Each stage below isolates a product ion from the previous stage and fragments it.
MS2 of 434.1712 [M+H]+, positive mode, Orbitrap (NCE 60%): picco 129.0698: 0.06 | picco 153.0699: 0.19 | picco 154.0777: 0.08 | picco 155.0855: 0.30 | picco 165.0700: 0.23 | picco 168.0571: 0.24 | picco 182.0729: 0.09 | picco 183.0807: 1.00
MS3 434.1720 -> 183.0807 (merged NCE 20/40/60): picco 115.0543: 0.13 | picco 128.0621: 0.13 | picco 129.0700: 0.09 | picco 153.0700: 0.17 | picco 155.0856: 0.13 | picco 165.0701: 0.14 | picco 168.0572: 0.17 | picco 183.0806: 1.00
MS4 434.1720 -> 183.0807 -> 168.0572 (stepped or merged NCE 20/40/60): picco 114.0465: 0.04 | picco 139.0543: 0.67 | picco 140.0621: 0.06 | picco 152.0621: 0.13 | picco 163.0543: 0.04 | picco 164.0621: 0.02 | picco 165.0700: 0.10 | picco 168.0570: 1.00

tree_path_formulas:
C24H24N3O5+ -(C11H13N3O4)-> C13H11O+ -(CH3)-> C12H8O+
Formula	C24H23N3O5
Smiles	O=C(Oc1ccc([N+](=O)[O-])cc1)N1CCN(Cc2cccc(Oc3ccccc3)c2)CC1
